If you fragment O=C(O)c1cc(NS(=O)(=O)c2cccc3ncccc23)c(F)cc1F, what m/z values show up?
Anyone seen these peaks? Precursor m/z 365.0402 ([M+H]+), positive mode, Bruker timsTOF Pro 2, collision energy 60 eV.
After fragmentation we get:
(102.0468,13), (128.0500,8) = C9H6N+, (129.0579,100)
